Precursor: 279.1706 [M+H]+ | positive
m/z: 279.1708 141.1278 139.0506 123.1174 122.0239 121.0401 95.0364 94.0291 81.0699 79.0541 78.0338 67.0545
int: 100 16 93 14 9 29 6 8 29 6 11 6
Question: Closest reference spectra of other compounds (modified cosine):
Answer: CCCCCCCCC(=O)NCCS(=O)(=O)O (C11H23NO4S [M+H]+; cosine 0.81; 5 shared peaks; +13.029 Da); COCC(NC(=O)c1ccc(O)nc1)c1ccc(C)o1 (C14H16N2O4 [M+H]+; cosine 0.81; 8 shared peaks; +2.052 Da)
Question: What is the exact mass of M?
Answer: 278.1630
Question: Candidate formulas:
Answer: C15H22N2O3 (+1.0 ppm), C13H24F2N2S (+1.8 ppm), C14H27ClO3 (-5.6 ppm), C8H19FN8O2 (+6.6 ppm), C15H22F4 (-8.8 ppm); 13 CHNOPSFCl formulas within 10 ppm
Question: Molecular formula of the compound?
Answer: C15H22N2O3
Question: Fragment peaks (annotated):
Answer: 141.1278 C9H17O+; 139.0506 C6H7N2O2+; 123.1174 C9H15+; 122.0239 C6H4NO2+; 121.0401 C6H5N2O+; 94.0291 C5H4NO+; 81.0699 C6H9+; 78.0338 C5H4N+
Question: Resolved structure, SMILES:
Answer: CC(C)CC1OCCCC1NC(=O)c1cc[nH]c(=O)c1
Question: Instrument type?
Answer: Bruker timsTOF Pro 2
Question: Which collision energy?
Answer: stepped 20/40/60 eV
Question: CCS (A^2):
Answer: 178.5
